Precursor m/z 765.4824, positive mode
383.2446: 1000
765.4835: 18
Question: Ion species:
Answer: [2M+H]+
Question: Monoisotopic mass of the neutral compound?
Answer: 382.2369
Question: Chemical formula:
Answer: C22H30N4O2
Question: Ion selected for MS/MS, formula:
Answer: C44H61N8O4+
Question: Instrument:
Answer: Bruker timsTOF Pro 2
Question: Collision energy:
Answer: 20 eV
Question: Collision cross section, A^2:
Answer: 277.2
